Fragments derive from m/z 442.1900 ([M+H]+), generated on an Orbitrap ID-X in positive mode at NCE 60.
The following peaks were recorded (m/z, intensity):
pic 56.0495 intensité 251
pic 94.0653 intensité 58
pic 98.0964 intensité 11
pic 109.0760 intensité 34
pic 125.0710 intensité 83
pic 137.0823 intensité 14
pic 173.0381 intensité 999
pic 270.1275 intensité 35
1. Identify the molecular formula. C22H27N5O3S
2. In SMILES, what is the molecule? Cc1nn(C)c(C)c1S(=O)(=O)N1CCC(COc2cc(-c3ccccc3)ncn2)CC1
